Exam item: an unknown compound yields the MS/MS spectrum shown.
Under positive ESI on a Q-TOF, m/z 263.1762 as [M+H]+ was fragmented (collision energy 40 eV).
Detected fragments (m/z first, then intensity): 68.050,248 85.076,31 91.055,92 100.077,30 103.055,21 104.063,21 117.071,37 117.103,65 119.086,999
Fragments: 119.086 C9H11+; 117.103 C5H13N2O+; 117.071 C9H9+; 100.077 C5H10NO+; 91.055 C7H7+; 85.076 C4H9N2+; 68.050 C4H6N+
Formula: C15H22N2O2
Smiles: C(=O)(Cc1cc(C)ccc1C)NC1CNCC1OC
